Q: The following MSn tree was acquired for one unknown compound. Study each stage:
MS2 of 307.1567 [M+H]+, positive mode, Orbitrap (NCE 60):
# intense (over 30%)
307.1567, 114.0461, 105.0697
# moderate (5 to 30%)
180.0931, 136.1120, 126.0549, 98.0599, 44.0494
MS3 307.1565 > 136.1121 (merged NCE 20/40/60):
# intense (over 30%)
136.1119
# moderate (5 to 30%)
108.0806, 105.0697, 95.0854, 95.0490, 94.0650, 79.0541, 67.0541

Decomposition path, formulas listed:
C15H20FN4O2+ -(C6H6FN3O2)-> C9H14N+
Formula	C15H19FN4O2
Smiles	CN1CC2(CC3CCC(C2)N3c2ncncc2F)OCC1=O
